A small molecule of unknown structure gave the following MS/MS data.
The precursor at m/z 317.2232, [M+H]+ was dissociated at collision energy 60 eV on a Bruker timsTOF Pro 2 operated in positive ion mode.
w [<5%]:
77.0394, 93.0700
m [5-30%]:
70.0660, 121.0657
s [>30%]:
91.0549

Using [M+H]+, the arithmetic 317.2232 - 1.0073 gives 316.2159 Da for M.
Elemental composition C19H28N2O2 (+2.7 ppm, RDBE 7), picked from 12 formulas within 10 ppm.
Reading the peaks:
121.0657 C8H9O+, loss of C11H20N2O
93.0700 C7H9+, loss of C12H20N2O2
91.0549 C7H7+, loss of C12H22N2O2
70.0660 C4H8N+, loss of C15H21NO2
ID: COc1ccccc1C1(CNC2CCCNC(=O)C2)CCCC1  FORMULA: C19H28N2O2
Exact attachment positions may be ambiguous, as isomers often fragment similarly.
